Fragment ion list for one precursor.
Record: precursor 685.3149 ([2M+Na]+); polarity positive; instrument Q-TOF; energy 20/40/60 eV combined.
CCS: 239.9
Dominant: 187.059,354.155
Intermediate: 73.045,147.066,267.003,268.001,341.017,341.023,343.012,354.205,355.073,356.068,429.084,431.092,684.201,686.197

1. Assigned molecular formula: C16H21N5O3
2. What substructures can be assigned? alcohol, urea, benzene ring
3. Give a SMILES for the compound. O=C(NCc1nnc2n1CCC2)NCC(O)COc1ccccc1
